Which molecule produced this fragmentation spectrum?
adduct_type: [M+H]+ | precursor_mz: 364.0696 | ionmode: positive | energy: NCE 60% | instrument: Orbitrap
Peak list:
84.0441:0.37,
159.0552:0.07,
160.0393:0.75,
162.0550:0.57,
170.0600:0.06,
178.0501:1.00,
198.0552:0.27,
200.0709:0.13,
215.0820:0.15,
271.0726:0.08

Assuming [M+H]+, subtracting the adduct gives 364.0696 - 1.0073 = 363.0623 Da for the neutral.
Taking C16H14ClN3O5 from the 61 candidates at 5 ppm (+0.3 ppm error, RDBE 11).
Fragment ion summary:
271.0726 C14H11N2O4+, loss of C2H4ClNO
215.0820 C12H11N2O2+, loss of C4H4ClNO3
200.0709 C12H10NO2+, loss of C4H5ClN2O3
198.0552 C12H8NO2+, loss of C4H7ClN2O3
170.0600 C11H8NO+, loss of C5H7ClN2O4
162.0550 C9H8NO2+, loss of C7H7ClN2O3
160.0393 C9H6NO2+, loss of C7H9ClN2O3
159.0552 C9H7N2O+, loss of C7H8ClNO4
84.0441 C4H6NO+, loss of C12H9ClN2O4
These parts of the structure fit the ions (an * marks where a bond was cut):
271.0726 *Cc1cccc2c1C(=O)N(C1CCC(=O)NC1=O)C2=O
162.0550 *Cc1cccc2c1C(=O)N(*)C2=O
160.0393 *Cc1cccc2c1C(=O)N(*)C2=O
Name: TNF-alpha-IN-1; Formula: C16H14ClN3O5; SMILES: O=C(CCl)NCc1cccc2c1C(=O)N(C1CCC(=O)NC1=O)C2=O
